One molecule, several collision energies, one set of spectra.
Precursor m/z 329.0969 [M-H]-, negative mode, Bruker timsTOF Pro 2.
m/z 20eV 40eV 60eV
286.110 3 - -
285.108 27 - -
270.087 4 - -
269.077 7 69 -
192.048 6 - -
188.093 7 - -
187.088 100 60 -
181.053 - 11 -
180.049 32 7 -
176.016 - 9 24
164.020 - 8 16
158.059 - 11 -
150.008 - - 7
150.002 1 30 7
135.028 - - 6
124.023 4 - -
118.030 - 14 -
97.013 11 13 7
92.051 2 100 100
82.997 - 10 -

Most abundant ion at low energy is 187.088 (C11H11N2O-); at high energy it is 92.051 (C6H6N-).
fragments	285.108 C16H17N2OS-, 269.077 C15H13N2OS-, 187.088 C11H11N2O-, 180.049 C9H10NOS-, 176.016 C9H6NOS-, 158.059 C10H8NO-, 150.002 C7H4NOS-, 118.030 C7H4NO-
formula	C17H18N2O3S
smiles	CN(Cc1ccsc1C(=O)O)C1CCN(c2ccccc2)C1=O
